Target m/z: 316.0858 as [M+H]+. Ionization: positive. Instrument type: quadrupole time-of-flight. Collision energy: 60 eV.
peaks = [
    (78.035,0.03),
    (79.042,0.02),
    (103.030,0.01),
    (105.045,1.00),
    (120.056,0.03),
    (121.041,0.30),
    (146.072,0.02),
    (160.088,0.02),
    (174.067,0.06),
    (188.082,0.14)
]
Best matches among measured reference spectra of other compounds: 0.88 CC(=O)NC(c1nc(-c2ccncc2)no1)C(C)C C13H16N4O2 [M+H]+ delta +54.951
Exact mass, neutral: 315.0775
What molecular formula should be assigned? C16H14ClN3O2
Elucidated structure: CC(C)(Oc1ccc(Cl)cc1)c1nc(-c2ccncc2)no1
